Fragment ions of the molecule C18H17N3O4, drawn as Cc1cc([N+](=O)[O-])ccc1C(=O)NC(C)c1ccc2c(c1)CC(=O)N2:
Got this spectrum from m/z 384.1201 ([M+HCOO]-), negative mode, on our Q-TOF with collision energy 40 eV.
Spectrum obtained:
mass = { 306.0895, 201.0729, 179.0479, 179.0431, 158.0614, 136.0404, 132.0419, 131.0351 };
height = { 12.4, 3.0, 5.5, 5.0, 100.0, 49.4, 5.5, 3.6 };
annotation = ["C17H12N3O3-", "", "C8H7N2O3-", "", "C10H8NO-", "C7H6NO2-", "", ""]
CCS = 263.0
